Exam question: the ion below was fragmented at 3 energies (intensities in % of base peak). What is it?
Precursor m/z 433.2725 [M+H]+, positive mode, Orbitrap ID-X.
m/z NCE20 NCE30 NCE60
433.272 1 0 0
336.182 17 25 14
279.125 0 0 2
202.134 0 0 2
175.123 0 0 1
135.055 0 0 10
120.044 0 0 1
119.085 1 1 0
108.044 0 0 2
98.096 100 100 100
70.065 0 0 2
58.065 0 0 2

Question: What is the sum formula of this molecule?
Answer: C25H32N6O
Question: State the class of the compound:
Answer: Piperazines
Question: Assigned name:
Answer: MELK-8a
Question: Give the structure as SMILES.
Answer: CN1CCN(c2ccc(-n3cc(-c4ccncc4OCC4CCNCC4)cn3)cc2)CC1
